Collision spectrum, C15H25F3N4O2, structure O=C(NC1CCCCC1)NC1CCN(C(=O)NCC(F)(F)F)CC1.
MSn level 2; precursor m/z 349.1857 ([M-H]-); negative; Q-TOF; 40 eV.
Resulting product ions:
68.9953: 14 CF3- | 103.9931: 15 | 103.9968: 67 | 124.0017: 22 C3HF3NO- | 125.0707: 5 C6H9N2O- | 125.0740: 25 | 224.1016: 81 C8H13F3N3O- | 224.1769: 100 C12H22N3O-
